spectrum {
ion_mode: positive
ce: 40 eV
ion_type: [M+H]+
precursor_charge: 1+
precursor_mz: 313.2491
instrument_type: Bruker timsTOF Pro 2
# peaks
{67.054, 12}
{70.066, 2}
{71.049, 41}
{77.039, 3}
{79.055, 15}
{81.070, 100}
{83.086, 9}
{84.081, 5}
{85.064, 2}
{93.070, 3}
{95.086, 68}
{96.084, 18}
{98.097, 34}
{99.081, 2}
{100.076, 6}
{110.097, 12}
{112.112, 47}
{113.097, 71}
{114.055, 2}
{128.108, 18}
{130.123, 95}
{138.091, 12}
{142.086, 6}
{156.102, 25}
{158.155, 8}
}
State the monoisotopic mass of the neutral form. 312.2413
Ion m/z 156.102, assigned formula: C8H14NO2+
Candidate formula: C17H32N2O3
Q: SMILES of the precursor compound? CCC1(CO)CCCN1C(=O)NC1CCC(OC(C)C)CC1
